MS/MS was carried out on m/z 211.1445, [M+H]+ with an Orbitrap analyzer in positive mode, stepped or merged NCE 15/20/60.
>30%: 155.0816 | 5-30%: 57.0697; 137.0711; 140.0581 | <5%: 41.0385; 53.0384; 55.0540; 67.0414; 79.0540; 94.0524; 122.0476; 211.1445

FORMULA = C11H18N2O2
SMILES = CC(C)c1cc(C(=O)O)nn1C(C)(C)C
NAME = 1-tert-butyl-5-(propan-2-yl)-1H-pyrazole-3-carboxylic acid
